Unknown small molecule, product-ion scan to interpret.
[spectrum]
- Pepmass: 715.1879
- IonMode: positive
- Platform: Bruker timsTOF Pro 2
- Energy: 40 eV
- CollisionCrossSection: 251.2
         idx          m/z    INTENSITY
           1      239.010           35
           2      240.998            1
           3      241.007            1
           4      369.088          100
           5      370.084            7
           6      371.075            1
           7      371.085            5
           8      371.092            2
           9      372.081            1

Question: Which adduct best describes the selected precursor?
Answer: [2M+Na]+
Question: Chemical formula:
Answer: C17H18N2O4S
Question: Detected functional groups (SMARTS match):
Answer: ester; methoxy; sulfonamide; benzene ring; pyridine
Question: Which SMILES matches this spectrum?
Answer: n1cc(S(=O)(=O)NC2(c3ccccc3)CCC2)ccc1C(=O)OC
